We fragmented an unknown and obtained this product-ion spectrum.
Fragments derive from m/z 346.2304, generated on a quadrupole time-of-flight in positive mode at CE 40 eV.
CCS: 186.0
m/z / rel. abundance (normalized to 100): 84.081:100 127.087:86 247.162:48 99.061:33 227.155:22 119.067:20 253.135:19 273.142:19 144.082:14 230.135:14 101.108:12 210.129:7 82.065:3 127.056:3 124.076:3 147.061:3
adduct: [M+H]+
neutral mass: 345.2228
precursor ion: C17H30F2N3O2+
diagnostic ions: 84.081 = tetrahydropyridinium (piperidine type)
formula: C17H29F2N3O2
smiles: CC(C)(C)NC(=O)N1CCC(NC(=O)C2CCC(F)(F)CC2)CC1
name: N-tert-butyl-4-(4,4-difluorocyclohexaneamido)piperidine-1-carboxamide
